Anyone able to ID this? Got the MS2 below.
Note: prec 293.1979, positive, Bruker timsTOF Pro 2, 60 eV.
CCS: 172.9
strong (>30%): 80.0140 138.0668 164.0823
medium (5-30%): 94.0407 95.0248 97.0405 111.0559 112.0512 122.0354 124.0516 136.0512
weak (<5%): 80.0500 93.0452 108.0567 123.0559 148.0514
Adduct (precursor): [M+H]+. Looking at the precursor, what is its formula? C15H25N4O2+. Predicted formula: C15H24N4O2. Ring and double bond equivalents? 6. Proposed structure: n1nc(OCC)ccc1N1CCN(CCOC2CC2)CC1.
